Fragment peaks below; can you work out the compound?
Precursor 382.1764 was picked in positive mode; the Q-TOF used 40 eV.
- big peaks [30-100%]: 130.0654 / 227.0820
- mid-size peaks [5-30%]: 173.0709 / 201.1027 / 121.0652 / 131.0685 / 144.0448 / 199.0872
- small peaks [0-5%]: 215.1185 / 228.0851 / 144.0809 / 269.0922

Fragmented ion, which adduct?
[M+H]+
What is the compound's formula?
C21H23N3O4
Give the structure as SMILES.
CCc1ccc(C2COCCN2C(=O)Cn2cc(C(N)=O)c3ccccc32)o1
Annotated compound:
1-{2-[3-(5-ethylfuran-2-yl)morpholin-4-yl]-2-oxoethyl}-1H-indole-3-carboxamide
